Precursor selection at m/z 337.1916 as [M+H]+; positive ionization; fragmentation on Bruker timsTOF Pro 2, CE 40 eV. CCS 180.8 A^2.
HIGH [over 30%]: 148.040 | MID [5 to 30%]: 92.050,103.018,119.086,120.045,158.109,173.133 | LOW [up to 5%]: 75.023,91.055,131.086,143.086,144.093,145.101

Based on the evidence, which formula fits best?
C21H24N2O2
Fragmentation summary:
173.133 C13H17+; 148.040 C8H6NO2+; 120.045 C7H6NO+; 119.086 C9H11+; 92.050 C6H6N+
Give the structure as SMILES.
c1cc(C)c(C)c(C2CCCCN2C(=O)c2cccc(C(N)=O)c2)c1
